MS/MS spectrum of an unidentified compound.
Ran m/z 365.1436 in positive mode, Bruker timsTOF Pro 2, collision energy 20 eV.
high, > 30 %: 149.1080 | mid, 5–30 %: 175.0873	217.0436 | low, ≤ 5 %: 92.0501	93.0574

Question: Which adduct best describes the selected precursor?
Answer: [M+H]+
Question: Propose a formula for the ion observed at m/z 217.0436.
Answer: C11H9N2OS+
Question: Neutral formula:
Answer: C20H20N4OS
Question: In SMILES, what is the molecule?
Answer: O=C(Nc1ncc(Cc2ccccc2)s1)N(Cc1ccccn1)C1CC1
